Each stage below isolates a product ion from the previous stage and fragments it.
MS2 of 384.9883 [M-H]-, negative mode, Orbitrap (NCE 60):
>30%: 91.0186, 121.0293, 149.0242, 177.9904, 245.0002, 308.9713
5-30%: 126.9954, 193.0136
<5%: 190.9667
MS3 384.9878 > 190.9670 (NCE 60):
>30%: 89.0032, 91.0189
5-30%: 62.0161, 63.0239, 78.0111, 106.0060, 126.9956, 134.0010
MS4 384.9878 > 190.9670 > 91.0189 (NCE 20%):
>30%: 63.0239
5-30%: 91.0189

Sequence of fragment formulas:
C16H11Cl2O7- -(C9H6O5)-> C7H5Cl2O2- -(CH2Cl2O)-> C6H3O-
1. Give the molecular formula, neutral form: C16H12Cl2O7
2. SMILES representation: COc1c(Cl)c(C)c(Cl)c(O)c1C(=O)c1c(O)cc(O)cc1C(=O)O
